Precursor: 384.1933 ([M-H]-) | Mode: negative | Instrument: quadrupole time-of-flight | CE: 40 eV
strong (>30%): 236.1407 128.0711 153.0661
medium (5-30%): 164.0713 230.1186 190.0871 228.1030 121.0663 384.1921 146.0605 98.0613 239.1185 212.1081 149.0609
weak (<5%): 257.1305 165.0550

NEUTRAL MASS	385.2002
FORMULA	C21H27N3O4
PRECURSOR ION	C21H26N3O4-
NAME	4-ethyl-2-{2-[5-(oxan-4-yl)-1,3,4-oxadiazol-2-yl]piperidine-1-carbonyl}phenol
SMILES	n1nc(C2CCCCN2C(=O)c2cc(CC)ccc2O)oc1C1CCOCC1
